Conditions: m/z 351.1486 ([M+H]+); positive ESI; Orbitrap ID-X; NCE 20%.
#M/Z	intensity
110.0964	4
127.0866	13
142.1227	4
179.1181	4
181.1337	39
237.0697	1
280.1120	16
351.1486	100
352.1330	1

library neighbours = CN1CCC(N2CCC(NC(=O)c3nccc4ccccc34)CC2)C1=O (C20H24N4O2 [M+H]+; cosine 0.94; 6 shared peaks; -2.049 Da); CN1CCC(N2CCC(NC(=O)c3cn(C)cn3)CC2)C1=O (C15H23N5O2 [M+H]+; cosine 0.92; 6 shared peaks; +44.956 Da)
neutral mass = 350.1413
formula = C16H22N4O3S
fragments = 280.1120 C13H18N3O2S+; 181.1337 C10H17N2O+; 179.1181 C10H15N2O+; 142.1227 C8H16NO+; 127.0866 C6H11N2O+; 110.0964 C7H12N+
smiles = CN1CCC(N2CCC(NC(=O)c3ccc(C(N)=O)s3)CC2)C1=O
